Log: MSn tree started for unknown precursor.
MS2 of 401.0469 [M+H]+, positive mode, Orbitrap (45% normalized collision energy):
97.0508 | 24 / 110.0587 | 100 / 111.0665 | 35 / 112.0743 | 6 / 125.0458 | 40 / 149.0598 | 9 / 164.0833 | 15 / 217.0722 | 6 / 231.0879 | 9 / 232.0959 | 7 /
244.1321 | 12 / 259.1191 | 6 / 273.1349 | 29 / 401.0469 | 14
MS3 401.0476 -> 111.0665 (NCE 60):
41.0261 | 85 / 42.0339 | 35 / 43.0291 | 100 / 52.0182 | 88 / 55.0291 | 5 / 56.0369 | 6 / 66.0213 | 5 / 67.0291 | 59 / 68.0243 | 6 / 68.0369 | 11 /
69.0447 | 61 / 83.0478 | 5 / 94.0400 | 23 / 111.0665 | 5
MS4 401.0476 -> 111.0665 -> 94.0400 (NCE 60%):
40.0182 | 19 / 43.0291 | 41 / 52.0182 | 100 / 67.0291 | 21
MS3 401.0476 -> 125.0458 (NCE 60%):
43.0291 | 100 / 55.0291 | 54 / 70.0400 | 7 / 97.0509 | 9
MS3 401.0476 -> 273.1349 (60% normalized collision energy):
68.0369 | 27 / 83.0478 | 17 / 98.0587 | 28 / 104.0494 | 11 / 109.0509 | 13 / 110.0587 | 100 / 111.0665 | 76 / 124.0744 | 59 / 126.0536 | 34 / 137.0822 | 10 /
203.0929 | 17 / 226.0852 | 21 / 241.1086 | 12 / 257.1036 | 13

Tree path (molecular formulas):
C14H18IN4O2+ -(C10H11IO2)-> C4H7N4+ -(H3N)-> C4H4N3+
C14H18IN4O2+ -(C10H13IO)-> C4H5N4O+
C14H18IN4O2+ -(HI)-> C14H17N4O2+
Formula: C14H17IN4O2
Smiles: COc1cc(C(C)C)c(Oc2cnc(N)nc2N)cc1I
